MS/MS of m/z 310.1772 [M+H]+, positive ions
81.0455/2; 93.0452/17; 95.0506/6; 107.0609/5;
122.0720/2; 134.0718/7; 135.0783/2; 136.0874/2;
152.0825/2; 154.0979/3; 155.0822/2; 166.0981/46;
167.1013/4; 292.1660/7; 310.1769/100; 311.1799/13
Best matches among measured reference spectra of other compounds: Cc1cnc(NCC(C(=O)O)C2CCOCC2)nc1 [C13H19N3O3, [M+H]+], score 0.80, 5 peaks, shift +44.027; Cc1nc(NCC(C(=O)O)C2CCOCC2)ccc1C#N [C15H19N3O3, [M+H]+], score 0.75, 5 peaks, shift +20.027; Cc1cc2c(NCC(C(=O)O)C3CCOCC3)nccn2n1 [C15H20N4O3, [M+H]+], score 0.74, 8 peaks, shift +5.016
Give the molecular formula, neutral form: C15H23N3O4
What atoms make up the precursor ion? C15H24N3O4+
Peak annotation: 292.1660 C15H22N3O3+, 166.0981 C8H12N3O+, 134.0718 C7H8N3+, 107.0609 C6H7N2+, 95.0506 C6H7O+, 93.0452 C5H5N2+
double_bond_equivalents: 6
SMILES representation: c1(COC)nc(C)cc(NCC(C(=O)O)C2CCOCC2)n1
Which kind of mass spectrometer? Bruker timsTOF Pro 2
CE: 20/40/60 eV combined
